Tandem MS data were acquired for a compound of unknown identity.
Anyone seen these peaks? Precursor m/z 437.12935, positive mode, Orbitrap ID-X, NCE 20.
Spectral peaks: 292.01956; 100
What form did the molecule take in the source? [M+H]+
What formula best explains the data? C21H25ClN2O4S
Molecule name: Tianeptine
What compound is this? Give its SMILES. CN1c2ccccc2C(NCCCCCCC(=O)O)c2ccc(Cl)cc2S1(=O)=O
